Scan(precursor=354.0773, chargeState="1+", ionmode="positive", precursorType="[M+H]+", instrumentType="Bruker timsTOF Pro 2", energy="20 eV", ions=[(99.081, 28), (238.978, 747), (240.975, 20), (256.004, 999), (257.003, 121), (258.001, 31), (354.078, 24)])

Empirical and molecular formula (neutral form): C16H17Cl2N3O2. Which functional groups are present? amide, benzene ring, pyrazole, aryl chloride. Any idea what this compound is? 1-(3,4-dichlorophenyl)-N-(4-methyloxan-4-yl)-1H-pyrazole-3-carboxamide. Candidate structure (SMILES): c1(-n2ccc(C(=O)NC3(C)CCOCC3)n2)ccc(Cl)c(Cl)c1.
